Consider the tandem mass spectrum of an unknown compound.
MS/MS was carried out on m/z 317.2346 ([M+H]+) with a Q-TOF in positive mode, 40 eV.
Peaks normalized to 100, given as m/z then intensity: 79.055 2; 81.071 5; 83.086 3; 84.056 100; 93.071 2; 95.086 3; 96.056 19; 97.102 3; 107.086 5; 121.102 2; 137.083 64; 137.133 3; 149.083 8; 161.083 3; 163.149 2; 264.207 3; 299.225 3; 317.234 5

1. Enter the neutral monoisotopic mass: 316.2263
2. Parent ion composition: C18H29N4O+
3. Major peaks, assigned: 149.083 C7H9N4+; 137.083 C6H9N4+; 107.086 C8H11+; 96.056 C4H6N3+; 84.056 C3H6N3+
4. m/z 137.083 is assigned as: C6H9N4+
5. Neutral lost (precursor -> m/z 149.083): C11H20O
6. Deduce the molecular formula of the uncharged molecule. C18H28N4O
7. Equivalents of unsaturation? 7
8. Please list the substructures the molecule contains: amide; nitrile; pyrazole
9. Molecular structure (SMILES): CC(C)(C)C1CCC(CC(=O)Nc2ccn(CCC#N)n2)CC1
